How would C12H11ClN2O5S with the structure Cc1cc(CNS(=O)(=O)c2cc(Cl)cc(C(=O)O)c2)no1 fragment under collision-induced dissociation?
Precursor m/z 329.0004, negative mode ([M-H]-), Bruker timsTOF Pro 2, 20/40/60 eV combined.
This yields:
ProductMz  abundance
82.031  71
109.041  21
111.001  22
126.012  18
174.963  100
189.974  45
191.015  20
201.974  58
221.049  32
245.964  20
285.011  61
329.000  43
CCS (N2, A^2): 163.9
